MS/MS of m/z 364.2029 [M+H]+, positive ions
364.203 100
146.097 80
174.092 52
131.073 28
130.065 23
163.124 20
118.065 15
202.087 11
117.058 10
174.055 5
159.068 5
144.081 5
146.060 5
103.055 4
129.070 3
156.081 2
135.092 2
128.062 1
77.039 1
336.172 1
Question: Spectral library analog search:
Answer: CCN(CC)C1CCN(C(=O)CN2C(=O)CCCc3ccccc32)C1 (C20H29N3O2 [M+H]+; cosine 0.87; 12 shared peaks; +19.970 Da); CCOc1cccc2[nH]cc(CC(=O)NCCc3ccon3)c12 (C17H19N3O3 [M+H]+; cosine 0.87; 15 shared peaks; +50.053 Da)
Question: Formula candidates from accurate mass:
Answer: C19H26FN3O3 (-0.5 ppm), C22H25N3O2 (+2.6 ppm), C14H30ClN7S (-4.3 ppm); 42 CHNOPSFCl formulas within 10 ppm
Question: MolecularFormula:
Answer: C22H25N3O2
Question: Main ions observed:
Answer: 174.092 C11H12NO+; 146.097 C10H12N+; 131.073 C9H9N+
Question: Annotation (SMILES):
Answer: c1(CC(=O)NCC2(c3ccccn3)CCC2)c[nH]c2cccc(OCC)c12
Question: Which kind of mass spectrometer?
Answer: Bruker timsTOF Pro 2
Question: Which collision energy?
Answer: 20/40/60 eV combined
Question: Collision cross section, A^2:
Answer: 182.9
